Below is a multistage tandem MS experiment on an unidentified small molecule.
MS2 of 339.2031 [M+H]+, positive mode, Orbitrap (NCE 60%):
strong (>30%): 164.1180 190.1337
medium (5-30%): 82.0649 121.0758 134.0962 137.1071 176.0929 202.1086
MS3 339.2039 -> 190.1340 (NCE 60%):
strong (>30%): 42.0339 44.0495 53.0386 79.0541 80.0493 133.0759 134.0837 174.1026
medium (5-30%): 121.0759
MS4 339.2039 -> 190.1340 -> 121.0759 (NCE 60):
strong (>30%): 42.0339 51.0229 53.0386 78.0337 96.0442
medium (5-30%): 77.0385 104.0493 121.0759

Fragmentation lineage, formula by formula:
C17H23N8+ -(C6H7N5)-> C11H16N3+ -(C4H7N)-> C7H9N2+
Question: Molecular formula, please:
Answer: C17H22N8
Question: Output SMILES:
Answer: Cc1cc(N2CCN(c3nc(C)nc(C)c3C)CC2)n2ncnc2n1
